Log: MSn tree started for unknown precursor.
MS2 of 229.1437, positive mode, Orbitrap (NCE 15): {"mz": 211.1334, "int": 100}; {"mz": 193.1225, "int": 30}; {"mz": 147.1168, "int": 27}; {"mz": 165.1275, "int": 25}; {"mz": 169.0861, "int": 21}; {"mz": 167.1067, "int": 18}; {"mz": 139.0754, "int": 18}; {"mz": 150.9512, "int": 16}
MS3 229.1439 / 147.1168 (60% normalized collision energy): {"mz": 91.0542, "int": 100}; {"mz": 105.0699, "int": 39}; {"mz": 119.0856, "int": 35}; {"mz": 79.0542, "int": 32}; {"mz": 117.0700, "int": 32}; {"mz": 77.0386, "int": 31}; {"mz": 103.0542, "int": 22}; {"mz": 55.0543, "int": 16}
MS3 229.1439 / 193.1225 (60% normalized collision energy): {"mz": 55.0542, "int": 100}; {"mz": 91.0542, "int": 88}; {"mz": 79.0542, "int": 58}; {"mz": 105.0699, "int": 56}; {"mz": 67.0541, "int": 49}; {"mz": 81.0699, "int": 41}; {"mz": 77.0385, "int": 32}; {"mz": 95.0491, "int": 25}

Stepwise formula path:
C12H21O4+, minus CH6O4 gives C11H15+
C12H21O4+, minus H4O2 gives C12H17O2+
Anyone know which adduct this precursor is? [M+H]+. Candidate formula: C12H20O4. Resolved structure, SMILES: C1(C)=C(CCCCC(O)C(C)O)COC1=O.
